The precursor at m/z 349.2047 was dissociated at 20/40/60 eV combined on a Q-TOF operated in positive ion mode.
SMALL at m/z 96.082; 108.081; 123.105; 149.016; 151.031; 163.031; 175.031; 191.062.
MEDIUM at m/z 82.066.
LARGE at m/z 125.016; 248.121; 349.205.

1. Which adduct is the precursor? [M+H]+
2. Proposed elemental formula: C20H29ClN2O
3. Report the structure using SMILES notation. CC(C)CC(=O)NC(c1ccc(Cl)cc1)C1CC2CCC(C1)N2C
